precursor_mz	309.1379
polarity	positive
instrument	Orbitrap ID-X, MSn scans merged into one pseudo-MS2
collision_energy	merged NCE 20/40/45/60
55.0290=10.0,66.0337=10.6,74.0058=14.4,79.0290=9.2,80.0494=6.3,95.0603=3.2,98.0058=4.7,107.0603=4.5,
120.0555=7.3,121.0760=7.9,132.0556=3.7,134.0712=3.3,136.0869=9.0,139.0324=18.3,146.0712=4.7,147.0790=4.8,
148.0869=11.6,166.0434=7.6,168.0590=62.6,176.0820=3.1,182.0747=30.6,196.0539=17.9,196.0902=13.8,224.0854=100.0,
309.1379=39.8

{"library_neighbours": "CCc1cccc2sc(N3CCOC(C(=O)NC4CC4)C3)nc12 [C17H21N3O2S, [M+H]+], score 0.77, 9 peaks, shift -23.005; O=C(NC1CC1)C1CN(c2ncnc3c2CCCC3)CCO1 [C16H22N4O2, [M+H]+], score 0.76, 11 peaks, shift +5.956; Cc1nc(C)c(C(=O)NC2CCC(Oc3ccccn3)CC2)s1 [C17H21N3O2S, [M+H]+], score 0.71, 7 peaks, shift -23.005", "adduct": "[M+H]+", "formula": "C14H20N4O2S", "precursor_ion": "C14H21N4O2S+", "fragments": "224.0854 C10H14N3OS+, 182.0747 C8H12N3S+, 168.0590 C7H10N3S+", "smiles": "CSc1nc(C)cc(N2CCOC(C(=O)NC3CC3)C2)n1"}
